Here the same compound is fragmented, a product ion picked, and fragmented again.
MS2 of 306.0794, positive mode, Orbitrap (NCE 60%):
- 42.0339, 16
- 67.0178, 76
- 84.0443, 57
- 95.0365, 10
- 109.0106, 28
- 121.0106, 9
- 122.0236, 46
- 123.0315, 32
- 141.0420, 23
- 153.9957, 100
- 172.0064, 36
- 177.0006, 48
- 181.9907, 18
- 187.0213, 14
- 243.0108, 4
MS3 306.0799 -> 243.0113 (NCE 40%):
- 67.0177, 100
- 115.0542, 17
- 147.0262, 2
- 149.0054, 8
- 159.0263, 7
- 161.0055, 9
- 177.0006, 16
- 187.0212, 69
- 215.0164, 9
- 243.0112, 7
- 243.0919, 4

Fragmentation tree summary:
C15H16NO4S+ -(C2H9NO)-> C13H7O3S+
Q: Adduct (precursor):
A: [M+H]+
Q: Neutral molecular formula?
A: C15H15NO4S
Q: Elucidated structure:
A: CCOC(=O)c1c(C)[nH]c(=O)c(Sc2ccccc2)c1O
